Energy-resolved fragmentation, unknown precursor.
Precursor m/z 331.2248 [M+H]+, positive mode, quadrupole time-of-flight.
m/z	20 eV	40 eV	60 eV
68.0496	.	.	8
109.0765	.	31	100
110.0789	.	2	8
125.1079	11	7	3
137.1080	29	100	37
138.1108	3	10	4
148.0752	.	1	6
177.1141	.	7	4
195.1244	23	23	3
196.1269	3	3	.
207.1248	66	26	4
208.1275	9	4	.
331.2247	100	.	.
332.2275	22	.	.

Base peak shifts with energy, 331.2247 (C17H27N6O+) first, then 109.0765 (C6H9N2+) at the top of the ramp.
Formula	C17H26N6O
Smiles	C(Nc1cc(N2CCCC2CO)ncn1)c1c(C)nn(CC)c1C
